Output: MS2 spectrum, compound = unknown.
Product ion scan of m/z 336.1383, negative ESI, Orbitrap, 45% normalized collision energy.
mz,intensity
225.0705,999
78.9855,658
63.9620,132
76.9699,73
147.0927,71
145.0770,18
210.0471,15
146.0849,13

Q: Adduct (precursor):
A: [M-H]-
Q: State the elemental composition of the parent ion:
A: C16H22N3O3S-
Q: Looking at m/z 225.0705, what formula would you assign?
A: C10H13N2O2S-
Q: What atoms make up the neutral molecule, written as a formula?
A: C16H23N3O3S
Q: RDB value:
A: 7
Q: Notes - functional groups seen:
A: aniline nitrogen, sulfonamide, urea, benzene ring
Q: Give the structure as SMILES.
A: CS(=O)(=O)Nc1cccc2c1CCN(C(=O)NCC1CCC1)C2
